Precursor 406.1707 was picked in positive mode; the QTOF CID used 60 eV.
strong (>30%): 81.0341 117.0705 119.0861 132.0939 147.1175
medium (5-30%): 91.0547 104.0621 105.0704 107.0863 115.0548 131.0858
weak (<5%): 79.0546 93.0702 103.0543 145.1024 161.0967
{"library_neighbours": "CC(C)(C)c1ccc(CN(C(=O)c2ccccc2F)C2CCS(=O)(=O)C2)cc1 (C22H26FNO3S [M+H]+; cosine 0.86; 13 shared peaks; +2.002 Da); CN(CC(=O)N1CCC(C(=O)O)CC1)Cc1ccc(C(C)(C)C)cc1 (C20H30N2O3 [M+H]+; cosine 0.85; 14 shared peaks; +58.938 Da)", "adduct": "[M+H]+", "candidate_formulas": "C21H28ClN3OS (-1.8 ppm), C22H23N5OS (+2.7 ppm), C16H34ClFNO3PS (-8.7 ppm); 121 CHNOPSFCl formulas within 10 ppm", "formula": "C22H23N5OS", "fragments": "132.0939 C10H12+, 117.0705 C9H9+, 81.0341 C5H5O+", "groups": "thioether; benzene ring; furan", "smiles": "CC(C)(C)c1ccc(CSc2nnc(-c3cnccn3)n2Cc2ccco2)cc1", "name": "2-(5-{[(4-tert-butylphenyl)methyl]sulfanyl}-4-[(furan-2-yl)methyl]-4H-1,2,4-triazol-3-yl)pyrazine"}
